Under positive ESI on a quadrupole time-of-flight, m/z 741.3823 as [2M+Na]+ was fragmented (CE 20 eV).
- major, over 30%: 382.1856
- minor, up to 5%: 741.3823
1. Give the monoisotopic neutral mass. 359.1957
2. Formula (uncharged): C18H25N5O3
